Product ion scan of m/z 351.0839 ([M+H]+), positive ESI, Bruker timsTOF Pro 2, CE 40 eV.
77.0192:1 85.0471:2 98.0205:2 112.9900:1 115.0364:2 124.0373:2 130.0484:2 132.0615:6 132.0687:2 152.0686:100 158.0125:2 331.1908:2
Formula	C13H14ClF3N4O2
Smiles	CC(=O)N1CC(NC(=O)c2ncncc2Cl)CCC1C(F)(F)F
